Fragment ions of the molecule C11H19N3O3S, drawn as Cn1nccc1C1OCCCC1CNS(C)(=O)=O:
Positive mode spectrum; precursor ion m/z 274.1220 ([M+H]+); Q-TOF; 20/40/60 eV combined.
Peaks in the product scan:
msms = {83.061: (4, "C4H7N2+"), 94.066: (5, "C6H8N+"), 95.061: (14, "C5H7N2+"), 97.066: (21, "C6H9O+"), 108.012: (12, "C2H6NO2S+"), 121.077: (10, "C7H9N2+"), 122.086: 4, 149.109: (4, "C9H13N2+"), 167.119: (100, "C9H15N2O+"), 179.119: (18, "C10H15N2O+"), 192.070: (5, "C7H14NO3S+"), 274.123: (97, "C11H20N3O3S+")}
